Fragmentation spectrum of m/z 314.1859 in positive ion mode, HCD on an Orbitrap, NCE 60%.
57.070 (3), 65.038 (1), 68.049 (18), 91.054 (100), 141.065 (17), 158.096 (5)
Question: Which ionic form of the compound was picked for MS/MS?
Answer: [M+H]+
Question: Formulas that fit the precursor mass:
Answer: C18H23N3O2 (-1.3 ppm), C9H25FN7O2P (-1.6 ppm), C10H25ClFN7O (-2.2 ppm); 13 CHNOPSFCl formulas within 5 ppm
Question: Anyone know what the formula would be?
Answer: C18H23N3O2
Question: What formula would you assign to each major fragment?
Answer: 158.096 C11H12N+; 91.054 C7H7+; 68.049 C4H6N+; 57.070 C4H9+
Question: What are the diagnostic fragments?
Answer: 91.054 = benzyl/tropylium, 57.070 = butyl cation
Question: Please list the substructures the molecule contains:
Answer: tertiary amine; nitrile; carbamate; benzene ring; piperazine; pyrrolidine
Question: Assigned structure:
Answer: CC(C)(C)OC(=O)N1CC2CC1C(C#N)N2Cc1ccccc1
